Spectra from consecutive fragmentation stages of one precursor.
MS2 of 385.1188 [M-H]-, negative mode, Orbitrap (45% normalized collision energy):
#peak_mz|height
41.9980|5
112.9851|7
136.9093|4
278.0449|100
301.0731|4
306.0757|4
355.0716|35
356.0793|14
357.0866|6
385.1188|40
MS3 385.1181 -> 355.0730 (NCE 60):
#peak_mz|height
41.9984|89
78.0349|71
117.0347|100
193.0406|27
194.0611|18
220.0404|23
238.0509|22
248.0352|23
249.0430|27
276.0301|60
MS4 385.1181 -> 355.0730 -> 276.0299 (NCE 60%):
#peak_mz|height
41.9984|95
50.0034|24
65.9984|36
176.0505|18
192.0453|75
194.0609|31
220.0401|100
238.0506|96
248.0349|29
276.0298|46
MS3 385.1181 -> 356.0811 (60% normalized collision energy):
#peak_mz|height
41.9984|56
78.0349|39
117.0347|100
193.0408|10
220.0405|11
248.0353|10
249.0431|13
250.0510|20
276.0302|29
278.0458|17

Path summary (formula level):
C23H17N2O4- -(C2H6)-> C21H11N2O4- -(C5H5N)-> C16H6NO4-
C23H17N2O4- -(C2H5)-> C21H12N2O4-
- Give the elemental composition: C23H18N2O4
- What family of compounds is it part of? Flavonoids
- SMILES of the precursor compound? CCOc1ccccc1-c1cc(=O)c2ccc(NC(=O)c3ccncc3)cc2o1
